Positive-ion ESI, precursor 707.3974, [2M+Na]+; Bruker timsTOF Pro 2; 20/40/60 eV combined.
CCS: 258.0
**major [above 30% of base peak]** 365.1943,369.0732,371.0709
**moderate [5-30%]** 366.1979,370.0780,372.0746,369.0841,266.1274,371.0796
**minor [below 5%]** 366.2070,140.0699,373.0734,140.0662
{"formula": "C19H26N4O2", "fragments": "365.1943 C19H26N4NaO2+, 266.1274 C14H17N3NaO+, 140.0699 C7H10NO2+", "smiles": "CC(C)(C)NC(=O)N1CCC(NC(=O)c2cccc(CC#N)c2)CC1", "name": "N-tert-butyl-4-[3-(cyanomethyl)benzamido]piperidine-1-carboxamide"}
